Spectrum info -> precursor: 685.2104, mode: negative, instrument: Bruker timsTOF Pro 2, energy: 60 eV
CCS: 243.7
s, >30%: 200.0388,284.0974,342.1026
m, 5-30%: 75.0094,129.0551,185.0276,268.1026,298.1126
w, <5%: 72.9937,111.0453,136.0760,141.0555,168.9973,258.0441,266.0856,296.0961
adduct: [2M-H]-
formula: C15H21NO6S
precursor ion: C30H41N2O12S2-
fragments: 342.1026 C15H20NO6S-; 284.0974 C13H18NO4S-; 200.0388 C8H10NO3S-
smiles: COCc1cccc(S(=O)(=O)N2CCC(OCC(=O)O)CC2)c1
name: 2-({1-[3-(methoxymethyl)benzenesulfonyl]piperidin-4-yl}oxy)acetic acid
